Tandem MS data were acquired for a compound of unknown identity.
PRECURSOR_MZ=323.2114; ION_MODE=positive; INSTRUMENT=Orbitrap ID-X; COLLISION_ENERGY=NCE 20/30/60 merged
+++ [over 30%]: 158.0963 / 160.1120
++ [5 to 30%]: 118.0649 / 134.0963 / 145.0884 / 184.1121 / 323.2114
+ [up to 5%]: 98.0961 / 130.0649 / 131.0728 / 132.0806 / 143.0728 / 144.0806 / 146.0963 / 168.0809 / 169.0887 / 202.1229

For [M+H]+ the neutral molecule weighs 323.2114 - 1.0073 = 322.2041.
7 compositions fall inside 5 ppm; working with C21H26N2O (-1.2 ppm; RDBE 10).
Annotated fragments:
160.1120 C11H14N+, loss of C10H13NO
158.0963 C11H12N+, loss of C10H15NO
145.0884 C10H11N+, loss of C11H16NO
134.0963 C9H12N+, loss of C12H15NO
118.0649 C8H8N+, loss of C13H19NO
Assign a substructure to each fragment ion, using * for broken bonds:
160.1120 *Cn1c(C)c(C)c2ccccc21
158.0963 *Cn1c(C)c(C)c2ccccc21
145.0884 *n1c(C)c(C)c2ccccc21
134.0963 *CNc1ccc(C)c(C)c1
Conclusion: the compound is N(CC(O)Cn1c(C)c(C)c2ccccc21)c1ccc(C)c(C)c1, formula C21H26N2O.
